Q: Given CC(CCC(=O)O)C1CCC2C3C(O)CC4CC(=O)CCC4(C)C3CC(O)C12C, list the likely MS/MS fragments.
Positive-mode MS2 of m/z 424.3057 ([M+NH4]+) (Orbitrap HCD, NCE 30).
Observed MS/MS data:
335.2387:13 353.2485:31 371.2594:100
